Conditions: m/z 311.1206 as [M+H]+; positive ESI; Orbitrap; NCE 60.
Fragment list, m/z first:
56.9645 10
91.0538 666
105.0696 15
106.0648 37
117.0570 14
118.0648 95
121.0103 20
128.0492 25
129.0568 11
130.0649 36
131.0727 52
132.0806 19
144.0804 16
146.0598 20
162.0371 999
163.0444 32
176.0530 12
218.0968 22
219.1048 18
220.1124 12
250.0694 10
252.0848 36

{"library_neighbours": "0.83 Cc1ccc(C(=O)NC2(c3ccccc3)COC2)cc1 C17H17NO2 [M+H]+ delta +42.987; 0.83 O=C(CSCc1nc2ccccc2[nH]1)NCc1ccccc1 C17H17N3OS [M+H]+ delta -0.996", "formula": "C18H18N2OS", "fragments": "163.0444 C9H9NS+; 162.0371 C9H8NS+; 131.0727 C9H9N+; 130.0649 C9H8N+; 118.0648 C8H8N+; 106.0648 C7H8N+; 91.0538 C7H7+", "diagnostic_ions": "91.0538 = benzyl/tropylium", "smiles": "Cn1cc(SCC(=O)NCc2ccccc2)c2ccccc21"}
